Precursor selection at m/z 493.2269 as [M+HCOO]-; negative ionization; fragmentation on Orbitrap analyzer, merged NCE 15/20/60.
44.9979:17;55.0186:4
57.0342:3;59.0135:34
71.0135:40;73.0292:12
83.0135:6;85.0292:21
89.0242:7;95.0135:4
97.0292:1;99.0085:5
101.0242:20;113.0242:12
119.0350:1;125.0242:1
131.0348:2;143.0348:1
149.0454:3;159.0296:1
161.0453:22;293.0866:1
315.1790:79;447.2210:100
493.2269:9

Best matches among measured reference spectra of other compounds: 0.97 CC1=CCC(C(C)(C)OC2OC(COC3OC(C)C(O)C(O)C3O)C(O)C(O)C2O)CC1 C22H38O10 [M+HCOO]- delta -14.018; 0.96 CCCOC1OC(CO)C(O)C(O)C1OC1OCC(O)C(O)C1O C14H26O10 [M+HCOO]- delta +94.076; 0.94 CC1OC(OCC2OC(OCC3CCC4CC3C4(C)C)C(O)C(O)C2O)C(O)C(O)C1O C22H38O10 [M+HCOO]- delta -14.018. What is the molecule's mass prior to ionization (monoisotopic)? 448.2308. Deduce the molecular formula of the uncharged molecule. C21H36O10. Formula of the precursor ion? C22H37O12-. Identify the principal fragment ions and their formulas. 447.2210 C21H35O10-, 315.1790 C16H27O6-, 161.0453 C6H9O5-, 71.0135 C3H3O2-, 59.0135 C2H3O2-. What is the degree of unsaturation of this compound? 4. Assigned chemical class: Fatty Acyls / Fatty acyl glycosides. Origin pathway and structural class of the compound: Terpenoids; Monoterpenoids; Acyclic monoterpenoids. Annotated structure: C=CC(C)(CCC=C(C)C)OC1OC(COC2OCC(O)C(O)C2O)C(O)C(O)C1O. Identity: (R)-Linalyl beta-vicianoside. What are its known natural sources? Vincetoxicum mongolicum.
